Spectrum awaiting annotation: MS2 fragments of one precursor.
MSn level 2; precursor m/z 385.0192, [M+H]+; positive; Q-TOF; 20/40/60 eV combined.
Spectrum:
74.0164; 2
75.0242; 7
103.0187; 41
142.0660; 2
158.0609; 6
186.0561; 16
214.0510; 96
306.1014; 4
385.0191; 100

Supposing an [M+H]+ ion, M works out to 385.0192 - 1.0073 = 384.0119 Da.
Elemental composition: C18H13BrN2O3, +2.5 ppm, RDBE 13.
Observed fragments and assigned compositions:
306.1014 C18H14N2O3+, loss of a bromine radical (Br)
214.0510 C12H8NO3+, loss of C6H6BrN
186.0561 C11H8NO2+, loss of C7H6BrNO
158.0609 C10H8NO+, loss of C8H6BrNO2
103.0187 C7H3O+, loss of C11H11BrN2O2
75.0242 C6H3+, loss of C12H11BrN2O3
Assign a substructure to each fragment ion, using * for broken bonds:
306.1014 *c1ccc(NC(=O)c2ccc3c(c2)C(=O)N(CC=C)C3=O)cc1
214.0510 *C(=O)c1ccc2c(c1)C(=O)N(CC=C)C2=O
186.0561 *c1ccc2c(c1)C(=O)N(CC=C)C2=O
75.0242 *c1ccc(*)cc1
Hence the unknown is C=CCN1C(=O)c2ccc(C(=O)Nc3ccc(Br)cc3)cc2C1=O, corresponding to C18H13BrN2O3.
